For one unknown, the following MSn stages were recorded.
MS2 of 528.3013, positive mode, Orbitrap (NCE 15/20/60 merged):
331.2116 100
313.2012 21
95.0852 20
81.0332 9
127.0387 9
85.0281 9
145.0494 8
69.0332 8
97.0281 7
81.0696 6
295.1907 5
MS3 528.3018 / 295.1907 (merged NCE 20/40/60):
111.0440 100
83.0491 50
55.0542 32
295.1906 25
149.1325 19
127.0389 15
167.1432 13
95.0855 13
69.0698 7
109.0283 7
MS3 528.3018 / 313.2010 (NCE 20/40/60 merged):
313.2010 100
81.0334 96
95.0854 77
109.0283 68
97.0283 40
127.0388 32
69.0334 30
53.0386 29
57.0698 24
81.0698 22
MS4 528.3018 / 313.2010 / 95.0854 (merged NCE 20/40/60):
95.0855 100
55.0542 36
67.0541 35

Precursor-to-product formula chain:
C23H46NO12+, minus C6H19NO8 gives C17H27O4+
C23H46NO12+, minus C6H17NO7 gives C17H29O5+, minus C10H18O5 gives C7H11+
The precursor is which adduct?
[M+NH4]+
MolecularFormula:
C23H42O12
Report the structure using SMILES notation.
OC1C(O)C(CO)OC(OC2OC(COC(=O)CCCCCCCC(C)C)C(O)C(O)C2O)C1O
